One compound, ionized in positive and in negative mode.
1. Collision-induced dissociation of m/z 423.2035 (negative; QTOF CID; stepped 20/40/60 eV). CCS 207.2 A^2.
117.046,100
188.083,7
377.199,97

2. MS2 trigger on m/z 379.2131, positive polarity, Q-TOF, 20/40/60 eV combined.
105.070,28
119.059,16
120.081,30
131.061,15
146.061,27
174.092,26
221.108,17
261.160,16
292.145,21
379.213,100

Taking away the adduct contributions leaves 378.2053 from 423.2035 as [M+HCOO]-; 378.2058 from 379.2131 as [M+H]+.
Elemental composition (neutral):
C22H26N4O2
Identify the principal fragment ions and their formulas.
from the [M+HCOO]- precursor, 377.199 C22H25N4O2-; 188.083 C10H10N3O-; 117.046 C7H5N2-
Identify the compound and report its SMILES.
O=C(CCn1cnc2ccccc21)NCc1ccccc1CN1CCOCC1
